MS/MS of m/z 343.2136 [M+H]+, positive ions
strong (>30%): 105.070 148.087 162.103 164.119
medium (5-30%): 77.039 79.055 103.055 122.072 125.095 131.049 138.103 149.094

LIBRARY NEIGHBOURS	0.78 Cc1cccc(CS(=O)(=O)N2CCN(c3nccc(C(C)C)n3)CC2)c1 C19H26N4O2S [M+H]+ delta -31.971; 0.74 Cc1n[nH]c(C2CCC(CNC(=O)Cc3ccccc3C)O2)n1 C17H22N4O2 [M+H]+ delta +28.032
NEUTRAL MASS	342.2056
FORMULA	C19H26N4O2
PRECURSOR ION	C19H27N4O2+
DIAGNOSTIC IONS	77.039 = phenyl
SMILES	COCc1cccc(CC(=O)NC2CCc3nc(C(C)C)nn3C2)c1
INSTRUMENT	Bruker timsTOF Pro 2
COLLISION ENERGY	60 eV
CCS	173.2
